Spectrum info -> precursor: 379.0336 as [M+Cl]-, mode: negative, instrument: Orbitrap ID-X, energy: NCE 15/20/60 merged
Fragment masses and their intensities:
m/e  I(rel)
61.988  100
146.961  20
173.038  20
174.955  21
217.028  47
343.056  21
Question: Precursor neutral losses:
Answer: ClH (hydrogen chloride) to 343.056
Question: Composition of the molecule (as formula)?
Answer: C14H14F2N2O4S
Question: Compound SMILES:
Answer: CCN1C=C(C(=O)OCc2cc(F)cc(F)c2)C(C)=NS1(=O)=O
Question: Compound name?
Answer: 3,5-DIFLUOROBENZYL 2-ETHYL-5-METHYL-2H-1,2,6-THIADIAZINE-4-CARBOXYLATE 1,1-DIOXIDE
